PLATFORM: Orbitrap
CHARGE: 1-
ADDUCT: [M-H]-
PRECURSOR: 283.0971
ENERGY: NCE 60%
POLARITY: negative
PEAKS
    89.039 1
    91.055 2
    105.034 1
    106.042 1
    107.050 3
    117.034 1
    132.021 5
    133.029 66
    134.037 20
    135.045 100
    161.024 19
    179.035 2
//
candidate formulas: C7H14F2N6O4 (-0.3 ppm), C9H20N2O6S (+0.6 ppm), C15H18F2OS (-0.9 ppm), C17H16O4 (-1.7 ppm), C12H16F4O3 (+2.9 ppm); 19 CHNOPSFCl formulas within 5 ppm
formula: C17H16O4
name: Caffeic acid phenethyl ester
smiles: c1ccccc1CCOC(=O)C=Cc1ccc(O)c(O)c1
